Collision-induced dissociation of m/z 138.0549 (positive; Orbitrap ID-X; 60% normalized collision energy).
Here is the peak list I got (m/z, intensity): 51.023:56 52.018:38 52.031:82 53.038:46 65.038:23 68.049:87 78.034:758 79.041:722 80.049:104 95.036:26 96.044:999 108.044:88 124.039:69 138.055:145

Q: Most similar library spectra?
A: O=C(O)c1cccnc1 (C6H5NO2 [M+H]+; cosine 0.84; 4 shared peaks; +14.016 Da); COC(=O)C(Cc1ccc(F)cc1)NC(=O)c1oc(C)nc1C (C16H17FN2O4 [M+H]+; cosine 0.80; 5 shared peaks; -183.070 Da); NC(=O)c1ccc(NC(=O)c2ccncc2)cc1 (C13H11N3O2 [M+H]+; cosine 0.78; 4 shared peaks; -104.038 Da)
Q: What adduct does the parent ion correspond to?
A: [M+H]+
Q: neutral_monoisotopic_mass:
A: 137.0477
Q: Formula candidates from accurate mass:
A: C7H7NO2 (-0.4 ppm)
Q: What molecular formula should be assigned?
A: C7H7NO2
Q: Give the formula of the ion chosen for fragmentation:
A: C7H8NO2+
Q: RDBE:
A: 5
Q: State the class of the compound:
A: Pyridinecarboxylic acids and derivatives
Q: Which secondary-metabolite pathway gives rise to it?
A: Alkaloids; Nicotinic acid alkaloids
Q: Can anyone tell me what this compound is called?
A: Methyl nicotinate
Q: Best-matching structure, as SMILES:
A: COC(=O)c1cccnc1
Q: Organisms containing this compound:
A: Annona muricata
